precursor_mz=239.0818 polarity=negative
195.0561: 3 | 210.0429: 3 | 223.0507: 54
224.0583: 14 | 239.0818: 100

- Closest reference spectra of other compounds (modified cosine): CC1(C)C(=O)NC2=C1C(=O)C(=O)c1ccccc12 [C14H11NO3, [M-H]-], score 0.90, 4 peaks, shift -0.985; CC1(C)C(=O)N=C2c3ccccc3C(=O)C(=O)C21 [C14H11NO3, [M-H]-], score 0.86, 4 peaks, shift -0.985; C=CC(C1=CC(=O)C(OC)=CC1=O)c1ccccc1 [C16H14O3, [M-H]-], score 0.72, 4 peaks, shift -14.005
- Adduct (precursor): [M-H]-
- Which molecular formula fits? C14H12N2O2
- Number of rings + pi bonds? 10
- Contained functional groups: ketone; benzene ring; imidazole
- Annotated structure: CC(C)c1nc2c([nH]1)C(=O)C(=O)c1ccccc1-2
- Instrument: Orbitrap ID-X
- Energy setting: NCE 20/45/60 merged
